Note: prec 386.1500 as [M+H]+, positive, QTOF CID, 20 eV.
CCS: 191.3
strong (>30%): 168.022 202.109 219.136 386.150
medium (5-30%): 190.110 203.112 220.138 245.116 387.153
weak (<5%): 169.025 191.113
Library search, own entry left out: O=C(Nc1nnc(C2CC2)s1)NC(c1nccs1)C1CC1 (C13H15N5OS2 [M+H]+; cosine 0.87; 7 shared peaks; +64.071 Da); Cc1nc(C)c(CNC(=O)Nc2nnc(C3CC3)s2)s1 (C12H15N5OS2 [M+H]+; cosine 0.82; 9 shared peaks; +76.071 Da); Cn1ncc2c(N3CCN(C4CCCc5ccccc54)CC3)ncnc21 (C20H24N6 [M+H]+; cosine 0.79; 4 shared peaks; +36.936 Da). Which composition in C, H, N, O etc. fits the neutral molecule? C18H20ClN7O. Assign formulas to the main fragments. 219.136 C10H15N6+, 202.109 C10H12N5+, 168.022 C8H7ClNO+. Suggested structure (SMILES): CCc1nnc(C2CN(C(=O)c3ccc(Cl)cc3NC)Cc3c[nH]nc32)[nH]1.
